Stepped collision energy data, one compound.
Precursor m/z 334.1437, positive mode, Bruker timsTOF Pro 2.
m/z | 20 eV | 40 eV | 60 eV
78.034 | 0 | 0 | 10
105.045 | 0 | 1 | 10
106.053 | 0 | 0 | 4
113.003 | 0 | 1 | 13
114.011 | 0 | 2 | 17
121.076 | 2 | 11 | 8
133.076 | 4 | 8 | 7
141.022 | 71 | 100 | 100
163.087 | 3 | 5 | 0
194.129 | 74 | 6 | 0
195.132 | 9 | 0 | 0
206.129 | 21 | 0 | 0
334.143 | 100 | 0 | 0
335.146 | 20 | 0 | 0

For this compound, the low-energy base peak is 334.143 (C16H21ClN5O+) and the high-energy base peak is 141.022 (C6H6ClN2+).
1. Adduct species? [M+H]+
2. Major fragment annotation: 206.129 C11H16N3O+, 194.129 C10H16N3O+, 141.022 C6H6ClN2+, 121.076 C7H9N2+, 114.011 C5H5ClN+, 105.045 C6H5N2+
3. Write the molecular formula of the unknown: C16H20ClN5O
4. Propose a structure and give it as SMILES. CN1C(=O)CCC(CNc2ccncc2Cl)C1c1cnn(C)c1
